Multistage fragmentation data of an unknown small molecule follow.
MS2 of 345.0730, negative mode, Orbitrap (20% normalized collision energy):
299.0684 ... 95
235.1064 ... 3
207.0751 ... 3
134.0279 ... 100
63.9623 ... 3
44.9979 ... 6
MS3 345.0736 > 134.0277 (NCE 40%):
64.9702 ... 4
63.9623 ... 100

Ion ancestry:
C11H16F3N2O5S- -(C7H8F3NO3)-> C4H8NO2S-
ADDUCT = [M+HCOO]-
FORMULA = C10H15F3N2O3S
SMILES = O=C(NCC1(C(F)(F)F)CC1)N1CCS(=O)(=O)CC1
